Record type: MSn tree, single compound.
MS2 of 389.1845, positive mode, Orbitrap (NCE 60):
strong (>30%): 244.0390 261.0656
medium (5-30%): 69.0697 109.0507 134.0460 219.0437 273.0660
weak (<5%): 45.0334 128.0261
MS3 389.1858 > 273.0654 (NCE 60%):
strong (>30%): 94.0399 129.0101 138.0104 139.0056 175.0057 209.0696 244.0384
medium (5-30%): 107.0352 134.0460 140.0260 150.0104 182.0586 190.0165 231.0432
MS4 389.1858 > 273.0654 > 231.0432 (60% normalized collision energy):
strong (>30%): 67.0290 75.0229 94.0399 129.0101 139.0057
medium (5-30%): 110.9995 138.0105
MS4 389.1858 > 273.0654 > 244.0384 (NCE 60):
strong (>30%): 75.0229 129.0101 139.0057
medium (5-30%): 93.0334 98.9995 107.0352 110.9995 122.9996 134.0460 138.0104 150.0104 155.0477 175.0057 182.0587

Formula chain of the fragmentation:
C19H26ClN6O+ -(C7H16O)-> C12H10ClN6+ -(CH2N2)-> C11H8ClN4+
C19H26ClN6O+ -(C7H16O)-> C12H10ClN6+ -(CH3N)-> C11H7ClN5+
Adduct: [M+H]+
Formula: C19H25ClN6O
Class: Imidazopyrimidines / Purines and purine derivatives
Smiles: CC(C)C(CO)Nc1nc(Nc2cccc(Cl)c2)c2ncn(C(C)C)c2n1
Name: purvalanol A
